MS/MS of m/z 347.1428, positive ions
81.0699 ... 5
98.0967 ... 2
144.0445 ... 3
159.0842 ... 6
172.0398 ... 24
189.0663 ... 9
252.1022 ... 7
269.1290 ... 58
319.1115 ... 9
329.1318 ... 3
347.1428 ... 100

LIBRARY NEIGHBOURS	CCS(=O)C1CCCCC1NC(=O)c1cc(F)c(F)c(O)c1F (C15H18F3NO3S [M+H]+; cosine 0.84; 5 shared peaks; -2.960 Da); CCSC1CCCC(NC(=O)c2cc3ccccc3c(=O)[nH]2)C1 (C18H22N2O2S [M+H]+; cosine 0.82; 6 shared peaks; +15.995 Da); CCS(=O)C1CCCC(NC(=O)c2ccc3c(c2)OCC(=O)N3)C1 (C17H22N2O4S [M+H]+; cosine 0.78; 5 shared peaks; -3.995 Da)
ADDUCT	[M+H]+
CANDIDATE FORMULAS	C14H25ClF2O5 (-1.0 ppm), C18H22N2O3S (+1.2 ppm), C15H21ClF2N4O (-4.8 ppm); 78 CHNOPSFCl formulas within 10 ppm
FORMULA	C18H22N2O3S
GROUPS	amide; benzene ring; pyridine
NAME	N-[2-(ethanesulfinyl)cyclohexyl]-1-oxo-1,2-dihydroisoquinoline-3-carboxamide
SMILES	CCS(=O)C1CCCCC1NC(=O)c1cc2ccccc2c(=O)[nH]1
INSTRUMENT	Bruker timsTOF Pro 2
COLLISION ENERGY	20 eV
CCS	181.4
